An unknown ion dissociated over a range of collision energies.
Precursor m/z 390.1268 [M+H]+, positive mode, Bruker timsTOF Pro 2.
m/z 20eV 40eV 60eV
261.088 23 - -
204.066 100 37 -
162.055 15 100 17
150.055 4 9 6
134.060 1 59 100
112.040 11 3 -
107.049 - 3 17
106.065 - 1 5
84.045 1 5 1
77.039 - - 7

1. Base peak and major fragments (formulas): 261.088 C13H13N2O4+, 162.055 C9H8NO2+, 134.060 C8H8NO+, 112.040 C5H6NO2+, 107.049 C7H7O+
2. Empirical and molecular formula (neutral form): C19H17F2N3O4
3. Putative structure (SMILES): O=C(CCN1C(=O)COc2ccccc21)NCC(=O)Nc1ccc(F)c(F)c1
